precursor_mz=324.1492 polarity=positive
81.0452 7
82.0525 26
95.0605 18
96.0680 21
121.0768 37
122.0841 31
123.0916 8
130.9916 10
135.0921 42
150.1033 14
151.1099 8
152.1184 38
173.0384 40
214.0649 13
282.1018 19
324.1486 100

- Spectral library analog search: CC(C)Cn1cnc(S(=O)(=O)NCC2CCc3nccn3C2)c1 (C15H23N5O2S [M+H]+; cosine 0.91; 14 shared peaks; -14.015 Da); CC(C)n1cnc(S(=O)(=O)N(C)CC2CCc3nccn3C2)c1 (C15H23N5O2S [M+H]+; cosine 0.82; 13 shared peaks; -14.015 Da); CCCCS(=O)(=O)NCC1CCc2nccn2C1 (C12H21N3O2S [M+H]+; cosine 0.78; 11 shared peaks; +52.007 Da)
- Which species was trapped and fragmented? [M+H]+
- What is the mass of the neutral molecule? 323.1416
- Possible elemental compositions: C14H21N5O2S (+1.0 ppm), C11H19F6N3O (-4.0 ppm), C8H21ClF3N7O (-9.0 ppm); 35 CHNOPSFCl formulas within 10 ppm
- Formula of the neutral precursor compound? C14H21N5O2S
- Functional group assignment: sulfonamide; imidazole
- Suggested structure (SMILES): CC(C)n1cnc(S(=O)(=O)NCC2CCc3nccn3C2)c1
- Instrument: Bruker timsTOF Pro 2
- CE: 40 eV
- Collision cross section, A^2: 175.9
